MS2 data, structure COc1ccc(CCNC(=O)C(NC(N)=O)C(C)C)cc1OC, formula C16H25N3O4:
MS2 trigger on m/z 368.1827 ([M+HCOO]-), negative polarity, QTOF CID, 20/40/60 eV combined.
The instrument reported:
S (above 30% of base peak): 136.053; 279.171. M (5-30%): 115.088; 121.029; 322.177. W (below 5%): 305.150.
